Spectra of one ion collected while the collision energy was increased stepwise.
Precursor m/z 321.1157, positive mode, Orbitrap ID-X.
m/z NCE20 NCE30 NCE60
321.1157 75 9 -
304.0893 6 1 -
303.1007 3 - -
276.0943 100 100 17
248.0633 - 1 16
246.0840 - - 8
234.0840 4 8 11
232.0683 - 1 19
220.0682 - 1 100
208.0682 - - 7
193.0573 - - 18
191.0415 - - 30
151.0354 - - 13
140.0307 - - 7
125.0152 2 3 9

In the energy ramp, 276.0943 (C14H12F2N3O+) starts as the base peak and 220.0682 (C11H8F2N3+) ends as it.
What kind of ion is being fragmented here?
[M+H]+
Provide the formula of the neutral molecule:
C15H14F2N4O2
SMILES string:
c1ccc(F)c(-c2ccc(N3CCOC(C(N)=O)C3)nn2)c1F
